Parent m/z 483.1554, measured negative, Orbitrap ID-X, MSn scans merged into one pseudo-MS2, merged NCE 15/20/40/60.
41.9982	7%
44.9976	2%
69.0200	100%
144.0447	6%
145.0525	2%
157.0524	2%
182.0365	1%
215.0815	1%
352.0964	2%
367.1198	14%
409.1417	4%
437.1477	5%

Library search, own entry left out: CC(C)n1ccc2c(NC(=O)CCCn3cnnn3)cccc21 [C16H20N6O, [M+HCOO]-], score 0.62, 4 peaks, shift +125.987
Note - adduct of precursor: [M+HCOO]-
Which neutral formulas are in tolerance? C22H23ClN6O2 (+0.2 ppm), C17H24Cl2N10 (+2.2 ppm), C10H26ClF2N10O3P (-2.6 ppm), C24H32Cl2OS (+4.8 ppm); 116 CHNOPSFCl formulas within 5 ppm
Elemental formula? C22H23ClN6O2
Key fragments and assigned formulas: 437.1477 C22H22ClN6O2-, 69.0200 CHN4-, 41.9982 CNO-
Elucidated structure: COc1ccc2[nH]cc(CCNC(=O)CC(Cn3cnnn3)c3ccc(Cl)cc3)c2c1
